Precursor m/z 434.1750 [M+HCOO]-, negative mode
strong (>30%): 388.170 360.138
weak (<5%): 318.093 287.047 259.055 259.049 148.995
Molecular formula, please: C20H27N3O3S. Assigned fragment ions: 388.170 C20H26N3O3S-; 360.138 C18H22N3O3S-; 259.055 C13H11N2O2S-. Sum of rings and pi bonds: 9. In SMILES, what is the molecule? CC(C)N(C)C(=O)C1CCN(C(=O)c2ccc3c(c2)NC(=O)CCS3)CC1. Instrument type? Bruker timsTOF Pro 2. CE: 20/40/60 eV combined. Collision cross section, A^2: 287.7.
